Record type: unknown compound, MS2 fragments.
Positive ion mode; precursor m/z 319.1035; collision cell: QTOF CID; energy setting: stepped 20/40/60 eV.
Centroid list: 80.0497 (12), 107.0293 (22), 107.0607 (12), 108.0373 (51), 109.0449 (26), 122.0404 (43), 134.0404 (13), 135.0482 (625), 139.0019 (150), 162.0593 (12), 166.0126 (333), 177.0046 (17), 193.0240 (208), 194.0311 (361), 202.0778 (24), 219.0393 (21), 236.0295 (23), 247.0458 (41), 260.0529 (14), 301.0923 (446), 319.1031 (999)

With [M+H]+ as the ion type, we get M = 319.1035 - 1.0073 = 318.0962.
Q: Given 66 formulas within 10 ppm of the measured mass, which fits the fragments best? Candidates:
C9H14F4N4O4 +3.5 ppm, 87%
C9H23ClN4O2S2 +3.5 ppm, 85%
C15H15FN4OS +3.7 ppm, 100%
The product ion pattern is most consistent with C15H15FN4OS (mass error +3.7 ppm, RDBE 10).
Fragment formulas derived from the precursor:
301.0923 C15H14FN4S+, loss of water (H2O)
247.0458 C11H8FN4S+, loss of C4H8O
Which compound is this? 1-cyclopropyl-2-{[6-(4-fluorophenyl)imidazo[2,1-b][1,3,4]thiadiazol-2-yl]amino}ethan-1-ol, C15H15FN4OS, SMILES OC(CNc1nn2cc(-c3ccc(F)cc3)nc2s1)C1CC1.
Be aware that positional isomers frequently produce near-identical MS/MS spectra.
